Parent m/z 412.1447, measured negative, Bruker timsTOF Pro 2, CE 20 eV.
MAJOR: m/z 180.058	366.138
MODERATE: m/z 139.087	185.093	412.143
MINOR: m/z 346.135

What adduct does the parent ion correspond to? [M+HCOO]-
Neutral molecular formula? C18H23ClFN3O2
Enter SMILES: CC(C)(CNC(=O)N1CC(NC(=O)C2CC2)C1)c1cccc(Cl)c1F
Proper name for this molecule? N-[2-(3-chloro-2-fluorophenyl)-2-methylpropyl]-3-cyclopropaneamidoazetidine-1-carboxamide
